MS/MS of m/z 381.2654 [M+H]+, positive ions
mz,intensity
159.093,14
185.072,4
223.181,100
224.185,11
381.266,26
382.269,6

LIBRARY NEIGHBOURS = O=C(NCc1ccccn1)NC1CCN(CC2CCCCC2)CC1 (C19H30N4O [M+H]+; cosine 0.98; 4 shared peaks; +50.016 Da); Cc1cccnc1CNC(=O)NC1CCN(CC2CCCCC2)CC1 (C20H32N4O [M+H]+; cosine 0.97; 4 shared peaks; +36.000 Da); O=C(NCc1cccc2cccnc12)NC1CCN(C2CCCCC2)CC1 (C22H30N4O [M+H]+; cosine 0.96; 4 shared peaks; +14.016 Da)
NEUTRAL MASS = 380.2576
FORMULA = C23H32N4O
PRECURSOR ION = C23H33N4O+
FRAGMENTS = 223.181 C13H23N2O+, 185.072 C11H9N2O+, 159.093 C10H11N2+
RDBE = 10
GROUPS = tertiary amine, urea, benzene ring, pyridine, piperidine
SMILES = CC1CCN(C2CCC(NC(=O)NCc3cccc4cccnc34)CC2)CC1
INSTRUMENT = Bruker timsTOF Pro 2
COLLISION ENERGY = 20 eV
CCS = 194.7
